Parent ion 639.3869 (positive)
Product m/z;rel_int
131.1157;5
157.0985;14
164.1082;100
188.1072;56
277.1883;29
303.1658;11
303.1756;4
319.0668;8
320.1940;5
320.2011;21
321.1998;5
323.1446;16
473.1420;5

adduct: [2M+H]+
formula: C17H25N3O3
smiles: CCC(C)C(NC(N)=O)C(=O)N1Cc2ccccc2OCC1C
instrument: Bruker timsTOF Pro 2
collision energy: 40 eV
ccs: 233.3
